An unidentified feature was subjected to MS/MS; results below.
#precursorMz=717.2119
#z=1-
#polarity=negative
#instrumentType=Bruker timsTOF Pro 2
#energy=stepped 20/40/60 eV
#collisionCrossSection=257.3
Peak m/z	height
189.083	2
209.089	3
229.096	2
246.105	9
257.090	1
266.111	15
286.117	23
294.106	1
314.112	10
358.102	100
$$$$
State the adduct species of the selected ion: [2M-H]-
MolecularFormula: C15H16F3N3O4
What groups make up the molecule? carboxylic acid; amide; pyridine; piperidine; trifluoromethyl
Suggested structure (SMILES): CNC(=O)C1CCC(C(=O)O)N(C(=O)c2ccc(C(F)(F)F)cn2)C1
Record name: (2S,5S)-5-(methylcarbamoyl)-1-[5-(trifluoromethyl)pyridine-2-carbonyl]piperidine-2-carboxylic acid
